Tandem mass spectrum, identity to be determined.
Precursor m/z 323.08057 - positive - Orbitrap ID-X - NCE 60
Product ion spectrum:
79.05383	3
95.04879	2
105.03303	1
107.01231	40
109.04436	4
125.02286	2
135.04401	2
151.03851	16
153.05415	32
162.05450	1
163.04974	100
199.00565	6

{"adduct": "[M+H]+", "formula": "C13H14N4O4S", "smiles": "O=S(=O)(c1ccc2c(c1)OCCO2)N1CC(n2ccnn2)C1"}
